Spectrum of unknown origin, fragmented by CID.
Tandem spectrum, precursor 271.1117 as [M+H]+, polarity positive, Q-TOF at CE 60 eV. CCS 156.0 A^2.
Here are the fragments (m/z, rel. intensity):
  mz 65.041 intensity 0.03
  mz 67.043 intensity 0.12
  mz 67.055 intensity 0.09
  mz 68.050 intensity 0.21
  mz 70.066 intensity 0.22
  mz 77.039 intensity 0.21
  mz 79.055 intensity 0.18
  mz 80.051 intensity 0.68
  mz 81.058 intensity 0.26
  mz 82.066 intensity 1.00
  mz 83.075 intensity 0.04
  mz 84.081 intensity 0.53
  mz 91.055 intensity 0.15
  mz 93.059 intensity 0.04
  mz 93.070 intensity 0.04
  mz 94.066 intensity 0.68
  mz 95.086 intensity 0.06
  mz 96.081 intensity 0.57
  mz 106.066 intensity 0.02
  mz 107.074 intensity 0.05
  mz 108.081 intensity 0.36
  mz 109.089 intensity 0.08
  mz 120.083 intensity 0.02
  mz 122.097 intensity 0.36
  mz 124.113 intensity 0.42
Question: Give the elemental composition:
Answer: C12H18N2O3S
Question: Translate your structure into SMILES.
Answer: C=CCN1CCC(NS(=O)(=O)c2ccco2)CC1
